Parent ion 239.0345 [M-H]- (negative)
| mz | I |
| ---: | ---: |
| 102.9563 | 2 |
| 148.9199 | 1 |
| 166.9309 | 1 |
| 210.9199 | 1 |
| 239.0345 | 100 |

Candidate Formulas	C14H8O4 (-2.0 ppm), C9H17ClOS2 (+3.5 ppm), C8H17O2PS2 (+4.2 ppm); 12 CHNOPSFCl formulas within 5 ppm
Formula	C14H8O4
Instrument	Orbitrap ID-X
Collision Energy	NCE 20%
